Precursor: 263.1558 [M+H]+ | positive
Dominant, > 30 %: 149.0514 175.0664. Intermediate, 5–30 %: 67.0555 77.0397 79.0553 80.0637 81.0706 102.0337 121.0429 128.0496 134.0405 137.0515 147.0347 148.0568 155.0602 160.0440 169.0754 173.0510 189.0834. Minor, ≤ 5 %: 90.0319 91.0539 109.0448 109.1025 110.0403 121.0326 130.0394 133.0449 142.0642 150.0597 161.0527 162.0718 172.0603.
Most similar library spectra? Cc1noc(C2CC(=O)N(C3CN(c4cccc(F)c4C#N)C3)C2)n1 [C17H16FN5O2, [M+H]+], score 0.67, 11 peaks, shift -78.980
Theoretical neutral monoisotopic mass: 262.1481
Identify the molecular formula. C15H19FN2O
Assign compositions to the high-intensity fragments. 175.0664 C10H8FN2+, 155.0602 C10H7N2+, 149.0514 C8H6FN2+, 137.0515 C7H6FN2+, 102.0337 C7H4N+
What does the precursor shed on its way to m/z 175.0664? C5H12O
Structural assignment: CC(C)C(O)C1(CNc2ccc(C#N)cc2F)CC1
Which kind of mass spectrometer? Bruker timsTOF Pro 2
CE: 40 eV
